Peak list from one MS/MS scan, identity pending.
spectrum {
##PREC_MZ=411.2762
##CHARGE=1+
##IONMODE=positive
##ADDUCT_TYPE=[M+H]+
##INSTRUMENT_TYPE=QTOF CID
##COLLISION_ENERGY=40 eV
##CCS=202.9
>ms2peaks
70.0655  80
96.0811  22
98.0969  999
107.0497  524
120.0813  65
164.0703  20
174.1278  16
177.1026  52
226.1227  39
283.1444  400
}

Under [M+H]+, neutral M equals 411.2762 - 1.0073 = 410.2689 Da.
Elemental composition C24H34N4O2 (+1.8 ppm, RDBE 10), picked from 44 formulas within 10 ppm.
Peak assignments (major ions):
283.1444 C17H19N2O2+, loss of C7H16N2
226.1227 C15H16NO+, loss of C9H19N3O
177.1026 C10H13N2O+, loss of C14H22N2O
120.0813 C8H10N+, loss of C16H25N3O2
107.0497 C7H7O+, loss of C17H28N4O
98.0969 C6H12N+, loss of C18H23N3O2
70.0655 C4H8N+, loss of C20H27N3O2
Here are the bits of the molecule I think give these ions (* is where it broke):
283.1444 *CC(NC(=O)N(C)Cc1cccc(O)c1)c1ccccc1
107.0497 *Cc1cccc(O)c1
98.0969 *C1CCN(C)CC1
The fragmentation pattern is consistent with c1cc(O)cc(CN(C)C(=O)NC(CN(C)C2CCN(C)CC2)c2ccccc2)c1, formula C24H34N4O2.
